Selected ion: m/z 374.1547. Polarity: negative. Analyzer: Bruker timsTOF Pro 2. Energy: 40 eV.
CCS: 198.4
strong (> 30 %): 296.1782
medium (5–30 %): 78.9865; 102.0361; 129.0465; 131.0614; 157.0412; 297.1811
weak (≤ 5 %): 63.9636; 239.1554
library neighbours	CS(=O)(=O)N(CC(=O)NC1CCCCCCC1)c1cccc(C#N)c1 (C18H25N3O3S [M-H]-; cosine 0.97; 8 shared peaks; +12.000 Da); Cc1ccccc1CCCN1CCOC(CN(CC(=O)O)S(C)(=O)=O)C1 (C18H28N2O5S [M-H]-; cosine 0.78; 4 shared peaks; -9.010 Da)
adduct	[M-H]-
neutral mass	375.1617
formula	C19H25N3O3S
fragments	296.1782 C18H22N3O-, 131.0614 C8H7N2-, 102.0361 C7H4N-
groups	amide; aniline nitrogen; nitrile; sulfonamide; benzene ring
smiles	C1(C(C)NC(=O)CN(c2cccc(C#N)c2)S(C)(=O)=O)CC2CCC1C2
